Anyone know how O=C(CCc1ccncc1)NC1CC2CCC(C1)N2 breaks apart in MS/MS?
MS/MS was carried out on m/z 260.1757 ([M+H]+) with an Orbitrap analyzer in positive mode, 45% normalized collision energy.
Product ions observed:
<mz>56.0495 67.0542 82.0651 84.0807 91.0542 93.0699 95.0491 106.0651 110.0964 134.0601 151.0867 177.1025 243.1495 260.1761</mz>
<i>3 12 4 19 20 55 7 100 33 19 50 13 8 5</i>
<ion>"C3H6N+" "C5H7+" "C5H8N+" "C5H10N+" "C7H7+" "C7H9+" "C6H7O+" "C7H8N+" "C7H12N+" "C8H8NO+" "C8H11N2O+" "C10H13N2O+" "C15H19N2O+" "C15H22N3O+"</ion>
